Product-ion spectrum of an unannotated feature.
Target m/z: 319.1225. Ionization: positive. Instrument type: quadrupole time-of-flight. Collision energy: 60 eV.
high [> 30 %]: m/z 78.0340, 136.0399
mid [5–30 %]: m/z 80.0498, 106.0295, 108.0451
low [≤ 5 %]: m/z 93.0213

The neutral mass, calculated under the [M+H]+ assumption, is 319.1225 - 1.0073 = 318.1152 Da.
Accurate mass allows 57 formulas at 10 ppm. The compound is C15H18N4O2S (+0.6 ppm, 9 rings plus double bonds).
Taking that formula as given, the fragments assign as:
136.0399 C7H6NO2+, loss of C8H13N3S
108.0451 C6H6NO+, loss of C9H13N3OS
106.0295 C6H4NO+, loss of C9H15N3OS
80.0498 C5H6N+, loss of C10H13N3O2S
78.0340 C5H4N+, loss of C10H15N3O2S
Taken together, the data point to COc1ncccc1C(=O)N1CCN(c2nc(C)cs2)CC1 (C15H18N4O2S).
